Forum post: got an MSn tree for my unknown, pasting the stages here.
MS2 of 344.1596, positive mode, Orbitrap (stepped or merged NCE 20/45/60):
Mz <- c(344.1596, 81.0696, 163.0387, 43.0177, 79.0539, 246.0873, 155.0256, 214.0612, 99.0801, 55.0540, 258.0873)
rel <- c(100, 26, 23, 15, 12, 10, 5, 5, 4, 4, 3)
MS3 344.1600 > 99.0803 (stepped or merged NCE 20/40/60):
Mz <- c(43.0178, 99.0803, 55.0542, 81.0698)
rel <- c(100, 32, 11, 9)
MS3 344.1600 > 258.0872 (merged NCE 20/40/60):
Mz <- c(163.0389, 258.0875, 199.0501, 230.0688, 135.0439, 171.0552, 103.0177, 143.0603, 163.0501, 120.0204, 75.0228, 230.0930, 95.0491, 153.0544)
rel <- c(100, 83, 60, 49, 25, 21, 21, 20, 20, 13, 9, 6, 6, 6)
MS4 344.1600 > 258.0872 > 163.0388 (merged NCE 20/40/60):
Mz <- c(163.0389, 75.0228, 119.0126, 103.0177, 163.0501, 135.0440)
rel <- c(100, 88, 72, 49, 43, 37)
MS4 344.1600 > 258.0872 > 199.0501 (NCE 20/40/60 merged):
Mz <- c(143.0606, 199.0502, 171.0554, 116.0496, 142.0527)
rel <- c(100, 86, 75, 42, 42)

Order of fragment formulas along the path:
C18H22N3O4+ -(C12H11N3O3)-> C6H11O+
C18H22N3O4+ -(C5H10O)-> C13H12N3O3+ -(C4H5N3)-> C9H7O3+
C18H22N3O4+ -(C5H10O)-> C13H12N3O3+ -(C2H5NO)-> C11H7N2O2+
adduct: [M+H]+
formula: C18H21N3O4
smiles: COC(=O)c1ccc(C(=O)Nc2cnn(CC3CCCCO3)c2)cc1
